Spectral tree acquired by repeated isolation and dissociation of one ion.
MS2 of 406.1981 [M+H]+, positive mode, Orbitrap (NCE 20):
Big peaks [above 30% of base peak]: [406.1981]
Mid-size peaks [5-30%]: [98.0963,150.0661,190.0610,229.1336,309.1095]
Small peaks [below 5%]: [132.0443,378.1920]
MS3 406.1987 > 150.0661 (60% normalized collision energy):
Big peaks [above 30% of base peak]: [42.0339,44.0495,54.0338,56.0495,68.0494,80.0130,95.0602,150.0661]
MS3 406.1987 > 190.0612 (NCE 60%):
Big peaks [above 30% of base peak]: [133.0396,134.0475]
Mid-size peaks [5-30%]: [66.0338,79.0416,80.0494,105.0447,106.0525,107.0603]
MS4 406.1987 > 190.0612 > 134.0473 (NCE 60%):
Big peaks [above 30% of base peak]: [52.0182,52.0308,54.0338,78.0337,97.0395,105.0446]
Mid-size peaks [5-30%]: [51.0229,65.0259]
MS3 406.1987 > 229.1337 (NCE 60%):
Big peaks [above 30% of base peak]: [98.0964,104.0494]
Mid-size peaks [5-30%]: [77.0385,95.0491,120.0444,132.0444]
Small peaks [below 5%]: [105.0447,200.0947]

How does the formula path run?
C21H24N7O2+ -(C14H16N4O)-> C7H8N3O+
FORMULA	C21H23N7O2
SMILES	Cc1cn2nc(OCC3CCN(C(=O)Cn4nnc5ccccc54)CC3)ccc2n1
